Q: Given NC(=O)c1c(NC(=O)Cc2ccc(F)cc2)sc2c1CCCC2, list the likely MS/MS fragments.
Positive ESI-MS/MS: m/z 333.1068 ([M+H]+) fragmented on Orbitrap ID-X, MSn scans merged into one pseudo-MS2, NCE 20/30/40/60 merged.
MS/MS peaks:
59.990=4%, 91.054=16% C7H7+, 109.045=40% C7H6F+, 118.065=6% C8H8N+, 119.073=4%, 125.042=5%, 135.026=5% C8H7S+, 152.053=4% C8H10NS+, 163.021=4% C9H7OS+, 180.048=73% C9H10NOS+, 192.048=3% C10H10NOS+, 316.080=100% C17H15FNO2S+
